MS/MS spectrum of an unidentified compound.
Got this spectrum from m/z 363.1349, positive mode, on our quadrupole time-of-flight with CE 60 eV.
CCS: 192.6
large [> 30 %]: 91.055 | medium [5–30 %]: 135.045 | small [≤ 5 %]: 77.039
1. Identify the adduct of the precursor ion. [M+H]+
2. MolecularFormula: C21H18N2O4
3. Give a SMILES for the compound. O=C(O)c1cccc(CNC(=O)c2cccn(Cc3ccccc3)c2=O)c1
